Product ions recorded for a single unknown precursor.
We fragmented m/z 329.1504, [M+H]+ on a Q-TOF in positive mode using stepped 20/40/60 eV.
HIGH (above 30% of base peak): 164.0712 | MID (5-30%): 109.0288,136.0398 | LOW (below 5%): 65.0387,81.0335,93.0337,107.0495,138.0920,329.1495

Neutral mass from [M+H]+: 329.1504 - 1.0073 = 328.1431 Da.
Q: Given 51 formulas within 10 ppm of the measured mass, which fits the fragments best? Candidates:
C11H20N8O2S +0.4 ppm, 100%
C15H21FN2O5 -1.0 ppm, 100%
C18H20N2O4 +2.5 ppm, 100%
Equal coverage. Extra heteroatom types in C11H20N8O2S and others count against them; C18H20N2O4 stands (+2.5 ppm, RDBE 10).
Identify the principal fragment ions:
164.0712 C9H10NO2+, loss of C9H11NO2
136.0398 C7H6NO2+, loss of C11H15NO2
109.0288 C6H5O2+, loss of C12H16N2O2
The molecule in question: 2-[(2,3-dihydro-1,4-benzodioxin-5-yl)amino]-N-(2-methoxy-5-methylphenyl)acetamide (C18H20N2O4), SMILES COc1ccc(C)cc1NC(=O)CNc1cccc2c1OCCO2.
